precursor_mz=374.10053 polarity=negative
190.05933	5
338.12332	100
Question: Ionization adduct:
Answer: [M+Cl]-
Question: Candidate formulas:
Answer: C10H22FN7OS2 (0.0 ppm), C15H16F3N5O (+1.3 ppm), C14H23F2NO4S (-1.3 ppm), C11H18N9O2P (-2.9 ppm), C13H21N7S2 (+3.4 ppm); 22 CHNOPSFCl formulas within 5 ppm
Question: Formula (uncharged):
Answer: C15H16F3N5O
Question: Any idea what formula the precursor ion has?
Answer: C15H16ClF3N5O-
Question: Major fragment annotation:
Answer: 338.12332 C15H15F3N5O-; 190.05933 C7H7F3N3-
Question: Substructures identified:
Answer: urea, pyridine, pyrazole, trifluoromethyl
Question: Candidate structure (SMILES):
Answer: N1(C(=O)Nc2cc(C)nc(C)c2)CCn2nc(C(F)(F)F)cc2C1
Question: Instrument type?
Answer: Orbitrap ID-X
Question: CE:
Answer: 15% (normalized)
